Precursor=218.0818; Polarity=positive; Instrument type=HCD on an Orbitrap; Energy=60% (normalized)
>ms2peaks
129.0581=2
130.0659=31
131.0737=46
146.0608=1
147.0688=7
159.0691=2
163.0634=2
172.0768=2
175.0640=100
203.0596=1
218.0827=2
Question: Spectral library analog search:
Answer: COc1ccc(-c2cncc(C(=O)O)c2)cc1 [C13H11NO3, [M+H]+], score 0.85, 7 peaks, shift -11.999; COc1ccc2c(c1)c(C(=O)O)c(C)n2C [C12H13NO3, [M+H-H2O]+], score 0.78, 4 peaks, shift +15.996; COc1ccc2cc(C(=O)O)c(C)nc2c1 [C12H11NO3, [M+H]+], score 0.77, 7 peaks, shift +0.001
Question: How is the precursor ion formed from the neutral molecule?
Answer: [M+H]+
Question: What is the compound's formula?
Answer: C12H11NO3
Question: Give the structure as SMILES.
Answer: COc1ccc2nc(C)cc(C(=O)O)c2c1
